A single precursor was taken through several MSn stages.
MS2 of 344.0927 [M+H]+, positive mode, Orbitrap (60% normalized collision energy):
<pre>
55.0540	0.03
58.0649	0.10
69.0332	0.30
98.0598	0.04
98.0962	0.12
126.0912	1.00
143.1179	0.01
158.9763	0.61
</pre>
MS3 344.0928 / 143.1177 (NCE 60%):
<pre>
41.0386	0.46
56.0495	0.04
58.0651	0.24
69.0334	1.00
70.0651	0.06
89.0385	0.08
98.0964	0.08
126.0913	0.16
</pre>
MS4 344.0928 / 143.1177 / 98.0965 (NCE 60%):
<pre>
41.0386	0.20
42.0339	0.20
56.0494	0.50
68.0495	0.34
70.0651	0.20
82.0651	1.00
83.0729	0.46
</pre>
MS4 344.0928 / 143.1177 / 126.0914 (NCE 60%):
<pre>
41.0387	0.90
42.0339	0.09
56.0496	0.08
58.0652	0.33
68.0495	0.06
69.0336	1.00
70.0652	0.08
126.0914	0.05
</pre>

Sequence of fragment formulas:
C15H20Cl2N3O2+, minus C8H5Cl2NO gives C7H15N2O+, minus CH3NO gives C6H12N+
C15H20Cl2N3O2+, minus C8H5Cl2NO gives C7H15N2O+, minus H3N gives C7H12NO+
{"formula": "C15H19Cl2N3O2", "smiles": "CC(CN1CCCC1=O)NC(=O)NCc1cccc(Cl)c1Cl", "name": "1-[(2,3-dichlorophenyl)methyl]-3-[1-(2-oxopyrrolidin-1-yl)propan-2-yl]urea"}
